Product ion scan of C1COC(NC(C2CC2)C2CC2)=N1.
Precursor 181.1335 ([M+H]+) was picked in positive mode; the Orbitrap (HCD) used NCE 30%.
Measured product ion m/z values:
# mass	Height	Ion
55.054	13	C4H7+
67.054	89	C5H7+
87.055	8	C3H7N2O+
93.070	18	C7H9+
95.085	100	C7H11+
99.055	12	C4H7N2O+
181.134	12	C10H17N2O+
